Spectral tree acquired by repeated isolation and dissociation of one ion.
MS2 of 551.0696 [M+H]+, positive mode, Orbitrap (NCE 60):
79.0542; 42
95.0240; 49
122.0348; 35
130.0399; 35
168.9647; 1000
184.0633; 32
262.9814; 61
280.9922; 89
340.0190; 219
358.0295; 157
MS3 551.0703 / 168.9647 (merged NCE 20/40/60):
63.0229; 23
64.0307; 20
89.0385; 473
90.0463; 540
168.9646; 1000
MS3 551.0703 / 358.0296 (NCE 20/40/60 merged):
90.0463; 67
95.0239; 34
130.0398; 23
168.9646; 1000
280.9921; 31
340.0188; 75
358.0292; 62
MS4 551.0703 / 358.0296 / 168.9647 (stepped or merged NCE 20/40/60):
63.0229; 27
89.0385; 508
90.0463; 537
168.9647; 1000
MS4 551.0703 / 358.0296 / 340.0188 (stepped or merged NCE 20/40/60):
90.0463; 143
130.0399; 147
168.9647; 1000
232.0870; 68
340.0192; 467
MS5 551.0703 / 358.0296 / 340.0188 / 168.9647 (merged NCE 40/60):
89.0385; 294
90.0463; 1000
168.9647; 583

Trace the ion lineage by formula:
C21H24BrN6O5S+, minus C14H18N6O5S gives C7H6Br+
C21H24BrN6O5S+, minus C6H11NO4S gives C15H13BrN5O+, minus C8H7N5O gives C7H6Br+
C21H24BrN6O5S+, minus C6H11NO4S gives C15H13BrN5O+, minus H2O gives C15H11BrN5+, minus C8H5N5 gives C7H6Br+
Question: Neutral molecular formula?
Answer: C21H23BrN6O5S
Question: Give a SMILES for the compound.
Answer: NS(=O)(=O)OCC1CC(Nc2ncncc2C(=O)c2ccn(Cc3cccc(Br)c3)n2)CC1O
